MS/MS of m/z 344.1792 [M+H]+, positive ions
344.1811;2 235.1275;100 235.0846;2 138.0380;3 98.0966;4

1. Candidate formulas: C19H25N3OS (+0.3 ppm), C11H27ClFN7S (-0.6 ppm), C14H20F3N7 (-3.8 ppm); 22 CHNOPSFCl formulas within 5 ppm
2. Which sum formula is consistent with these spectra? C19H25N3OS
3. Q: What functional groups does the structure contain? tertiary amine, pyridine, piperidine, thiazole
4. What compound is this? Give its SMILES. Cc1cccnc1OCC1CCN(Cc2nc3c(s2)CCC3)CC1
5. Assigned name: 2-{[1-({4H,5H,6H-cyclopenta[d][1,3]thiazol-2-yl}methyl)piperidin-4-yl]methoxy}-3-methylpyridine
6. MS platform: Orbitrap ID-X
7. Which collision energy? NCE 15%
